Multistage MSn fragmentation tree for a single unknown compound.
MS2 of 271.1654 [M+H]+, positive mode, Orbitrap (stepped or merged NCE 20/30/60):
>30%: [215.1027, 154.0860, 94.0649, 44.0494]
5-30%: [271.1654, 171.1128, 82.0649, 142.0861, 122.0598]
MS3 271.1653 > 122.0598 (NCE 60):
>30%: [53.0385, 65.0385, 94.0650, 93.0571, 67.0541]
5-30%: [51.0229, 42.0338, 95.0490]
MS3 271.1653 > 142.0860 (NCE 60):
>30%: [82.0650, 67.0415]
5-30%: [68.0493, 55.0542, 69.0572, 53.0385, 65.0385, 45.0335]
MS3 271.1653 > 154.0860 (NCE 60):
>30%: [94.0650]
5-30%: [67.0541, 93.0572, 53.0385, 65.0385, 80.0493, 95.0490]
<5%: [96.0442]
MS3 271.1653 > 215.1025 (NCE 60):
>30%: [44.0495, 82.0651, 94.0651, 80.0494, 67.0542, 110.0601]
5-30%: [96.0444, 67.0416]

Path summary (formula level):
C13H23N2O4+ -(C6H15NO3)-> C7H8NO+
C13H23N2O4+ -(C6H11NO2)-> C7H12NO2+
C13H23N2O4+ -(C5H11NO2)-> C8H12NO2+
C13H23N2O4+ -(C4H8)-> C9H15N2O4+
1. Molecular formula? C13H22N2O4
2. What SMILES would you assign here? COC(=O)C1CNCC12CN(C(=O)OC(C)(C)C)C2
